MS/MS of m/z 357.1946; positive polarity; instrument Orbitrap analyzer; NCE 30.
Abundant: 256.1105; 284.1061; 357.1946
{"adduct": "[M+H]+", "formula": "C16H28N4O3S", "fragments": "284.1061 C12H18N3O3S+, 256.1105 C11H18N3O2S+", "rdbe": "5", "class": "Piperidinecarboxylic acids and derivatives", "smiles": "CCC(C)NC(=O)C1CCN(S(=O)(=O)c2cn(C(C)C)cn2)CC1", "name": "N-(BUTAN-2-YL)-1-{[1-(PROPAN-2-YL)-1H-IMIDAZOL-4-YL]SULFONYL}PIPERIDINE-4-CARBOXAMIDE"}
